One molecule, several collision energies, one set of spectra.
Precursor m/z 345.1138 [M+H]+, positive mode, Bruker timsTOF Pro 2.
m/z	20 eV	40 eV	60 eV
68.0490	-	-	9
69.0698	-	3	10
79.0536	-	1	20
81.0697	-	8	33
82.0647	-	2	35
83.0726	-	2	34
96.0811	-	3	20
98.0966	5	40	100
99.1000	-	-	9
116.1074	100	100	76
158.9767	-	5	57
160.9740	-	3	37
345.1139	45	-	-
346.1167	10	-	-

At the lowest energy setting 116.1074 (C6H14NO+) is the base peak; at the highest, 98.0966 (C6H12N+) is.
- Note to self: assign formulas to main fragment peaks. 158.9767 C7H5Cl2+; 116.1074 C6H14NO+; 98.0966 C6H12N+; 96.0811 C6H10N+; 83.0726 C5H9N+; 82.0647 C5H8N+; 81.0697 C6H9+; 79.0536 C6H7+
- Formula: C16H22Cl2N2O2
- Inferred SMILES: CC1CCN(C(=O)NCCCc2ccc(Cl)cc2Cl)C1CO
